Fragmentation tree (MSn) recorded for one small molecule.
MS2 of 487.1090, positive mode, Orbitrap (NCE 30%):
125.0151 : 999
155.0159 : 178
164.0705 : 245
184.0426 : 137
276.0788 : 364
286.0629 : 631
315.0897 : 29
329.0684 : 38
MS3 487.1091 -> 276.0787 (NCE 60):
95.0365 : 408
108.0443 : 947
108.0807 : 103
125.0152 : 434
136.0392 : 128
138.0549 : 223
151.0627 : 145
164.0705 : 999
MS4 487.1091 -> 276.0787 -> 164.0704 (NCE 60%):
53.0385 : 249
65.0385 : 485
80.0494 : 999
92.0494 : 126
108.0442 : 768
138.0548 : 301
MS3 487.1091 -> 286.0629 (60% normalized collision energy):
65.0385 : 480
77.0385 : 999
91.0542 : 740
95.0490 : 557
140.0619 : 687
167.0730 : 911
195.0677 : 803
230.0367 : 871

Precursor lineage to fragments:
C24H24ClN2O5S+ -(C8H11NO3S)-> C16H13ClNO2+
Q: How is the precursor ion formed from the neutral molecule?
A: [M+H]+
Q: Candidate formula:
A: C24H23ClN2O5S
Q: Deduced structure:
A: Cc1ccc(S(=O)(=O)N(CC(=O)Nc2ccc3c(c2)OCCO3)Cc2ccc(Cl)cc2)cc1
